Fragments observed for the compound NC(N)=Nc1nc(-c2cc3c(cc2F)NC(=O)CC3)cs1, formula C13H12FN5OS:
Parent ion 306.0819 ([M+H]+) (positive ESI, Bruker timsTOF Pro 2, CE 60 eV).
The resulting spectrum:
Abundant (>30%): 130.066 134.053 [C9H7F+] 146.041 [C9H5FN+] 150.073 158.061 160.057 161.064 166.013 167.021 173.027 174.037 178.067 180.029 189.057 192.028 [C10H7FNS+] 193.033 200.036 202.033 220.025 221.031
CCS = 173.3
